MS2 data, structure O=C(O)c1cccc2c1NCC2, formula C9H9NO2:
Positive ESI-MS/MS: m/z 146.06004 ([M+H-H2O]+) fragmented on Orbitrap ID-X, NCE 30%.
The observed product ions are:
118.06476 100 C8H8N+
146.05969 59 C9H8NO+
91.05386 49 C7H7+
133.05197 6 C8H7NO+
